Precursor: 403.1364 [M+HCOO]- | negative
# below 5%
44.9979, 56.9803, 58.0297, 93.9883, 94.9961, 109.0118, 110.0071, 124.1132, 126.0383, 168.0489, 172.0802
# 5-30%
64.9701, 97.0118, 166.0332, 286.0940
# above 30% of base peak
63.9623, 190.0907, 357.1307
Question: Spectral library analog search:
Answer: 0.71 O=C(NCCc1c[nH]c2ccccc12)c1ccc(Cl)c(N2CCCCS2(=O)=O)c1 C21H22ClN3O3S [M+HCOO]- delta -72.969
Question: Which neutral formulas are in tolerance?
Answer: C21H20F2O3 (+0.4 ppm), C16H26N2O3S2 (-0.8 ppm), C19H22F4S (+1.0 ppm), C17H19FN6S (+1.7 ppm); 43 CHNOPSFCl formulas within 5 ppm
Question: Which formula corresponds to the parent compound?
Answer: C16H26N2O3S2
Question: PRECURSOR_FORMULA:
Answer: C17H27N2O5S2-
Question: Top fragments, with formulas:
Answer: 357.1307 C16H25N2O3S2-, 286.0940 C13H20NO2S2-, 190.0907 C8H16NO2S-, 166.0332 C8H8NOS-, 126.0383 C6H8NS-, 97.0118 C5H5S-, 64.9701 HO2S-, 63.9623 O2S-
Question: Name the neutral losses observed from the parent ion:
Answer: CH2O2 (formic acid from the adduct) to 357.1307
Question: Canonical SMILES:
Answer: CC(=O)NCCc1ccc(S(=O)(=O)NC2CCCCCCC2)s1
Question: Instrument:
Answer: Orbitrap ID-X, MSn scans merged into one pseudo-MS2
Question: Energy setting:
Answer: stepped or merged NCE 15/20/40/60
